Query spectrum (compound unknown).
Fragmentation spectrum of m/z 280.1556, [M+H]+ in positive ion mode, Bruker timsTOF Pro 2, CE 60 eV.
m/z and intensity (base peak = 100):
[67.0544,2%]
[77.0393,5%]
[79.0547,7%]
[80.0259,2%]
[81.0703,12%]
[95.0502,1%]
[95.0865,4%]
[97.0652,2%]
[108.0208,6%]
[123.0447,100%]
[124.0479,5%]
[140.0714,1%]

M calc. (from [M+H]+): 280.1556 - 1.0073 = 279.1483 Da
Neutral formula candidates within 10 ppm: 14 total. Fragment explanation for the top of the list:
C8H21N7O2S +2.1 ppm, 89%
C13H18FN5O -4.4 ppm, 96%
C15H21NO4 +4.5 ppm, 97%
m/z 140.0714 -> C7H10NO2+ (from C15H21NO4); no match within C13H18FN5O.
C15H21NO4 was retained as the molecular formula: +4.5 ppm, RDBE 6, best fragment agreement.
Subformula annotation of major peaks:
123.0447 C7H7O2+, loss of C8H15NO2
108.0208 C6H4O2+, loss of C9H18NO2
95.0865 C7H11+, loss of C8H11NO4
81.0703 C6H9+, loss of C9H13NO4
79.0547 C6H7+, loss of C9H15NO4
77.0393 C6H5+, loss of C9H17NO4
Taken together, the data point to CCc1ccc(C(=O)NC2(CC(=O)O)CCCCC2)o1 (C15H21NO4).
